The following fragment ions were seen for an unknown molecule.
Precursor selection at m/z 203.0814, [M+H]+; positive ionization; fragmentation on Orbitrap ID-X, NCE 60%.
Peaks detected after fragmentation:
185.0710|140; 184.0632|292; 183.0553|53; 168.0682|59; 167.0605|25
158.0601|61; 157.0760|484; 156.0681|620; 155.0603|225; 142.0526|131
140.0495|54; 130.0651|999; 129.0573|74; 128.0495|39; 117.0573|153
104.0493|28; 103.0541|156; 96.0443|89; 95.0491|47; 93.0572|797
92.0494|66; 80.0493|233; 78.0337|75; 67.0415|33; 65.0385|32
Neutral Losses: H2O (water) to 185.0710; CH2O2 (formic acid (or H2O + CO)) to 157.0760
Formula: C11H10N2O2
Smiles: O=C(O)c1cccn1Cc1ccncc1
